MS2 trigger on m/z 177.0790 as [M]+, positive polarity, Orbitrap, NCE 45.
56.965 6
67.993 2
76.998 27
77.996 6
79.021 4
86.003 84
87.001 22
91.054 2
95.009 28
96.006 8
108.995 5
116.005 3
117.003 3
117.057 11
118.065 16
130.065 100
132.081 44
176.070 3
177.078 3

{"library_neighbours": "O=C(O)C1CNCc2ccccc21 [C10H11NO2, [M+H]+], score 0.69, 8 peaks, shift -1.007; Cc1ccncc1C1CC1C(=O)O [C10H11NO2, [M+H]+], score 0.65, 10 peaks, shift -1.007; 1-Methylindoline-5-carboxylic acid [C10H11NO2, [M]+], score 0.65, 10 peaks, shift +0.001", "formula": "C10H11NO2"}
